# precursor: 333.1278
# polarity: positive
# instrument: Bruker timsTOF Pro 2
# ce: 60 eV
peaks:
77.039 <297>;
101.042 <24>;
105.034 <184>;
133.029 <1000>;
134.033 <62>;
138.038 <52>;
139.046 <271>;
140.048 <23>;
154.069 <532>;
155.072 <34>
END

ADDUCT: [M+H]+
FORMULA: C17H20N2O3S
SMILES: CCc1nc(CCNC(=O)c2ccc3c(c2)COCO3)sc1C
